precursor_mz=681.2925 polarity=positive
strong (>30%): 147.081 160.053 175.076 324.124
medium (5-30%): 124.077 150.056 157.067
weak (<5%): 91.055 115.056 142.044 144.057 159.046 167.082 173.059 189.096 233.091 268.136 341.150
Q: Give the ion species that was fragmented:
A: [2M+H]+
Q: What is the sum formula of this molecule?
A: C19H20N2O4
Q: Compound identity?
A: 4-methoxy-3-[2-(4-methoxyphenyl)cyclopropaneamido]benzamide
Q: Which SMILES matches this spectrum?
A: COc1ccc(C2CC2C(=O)Nc2cc(C(N)=O)ccc2OC)cc1
Q: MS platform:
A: Bruker timsTOF Pro 2
Q: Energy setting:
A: 60 eV
Q: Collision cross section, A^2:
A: 264.4
